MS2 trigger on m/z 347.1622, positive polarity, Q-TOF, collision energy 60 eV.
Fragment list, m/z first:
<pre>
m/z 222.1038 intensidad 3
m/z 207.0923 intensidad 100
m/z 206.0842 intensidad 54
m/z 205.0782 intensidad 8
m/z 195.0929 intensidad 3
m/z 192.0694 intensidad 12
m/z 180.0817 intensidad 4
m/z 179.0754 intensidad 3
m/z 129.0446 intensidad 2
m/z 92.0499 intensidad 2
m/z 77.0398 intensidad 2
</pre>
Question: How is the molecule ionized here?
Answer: [M+H]+
Question: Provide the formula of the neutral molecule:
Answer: C19H18N6O
Question: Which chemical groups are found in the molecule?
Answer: amide, benzene ring, imidazole
Question: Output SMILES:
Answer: O=C(CCn1cncn1)NCc1ccc(-c2nc3ccccc3[nH]2)cc1
